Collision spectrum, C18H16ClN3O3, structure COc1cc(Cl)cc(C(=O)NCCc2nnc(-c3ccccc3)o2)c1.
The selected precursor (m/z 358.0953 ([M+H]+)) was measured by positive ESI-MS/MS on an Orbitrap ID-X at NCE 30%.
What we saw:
186.031 5 C8H9ClNO2+
173.071 100 C10H9N2O+
169.005 19 C8H6ClO2+
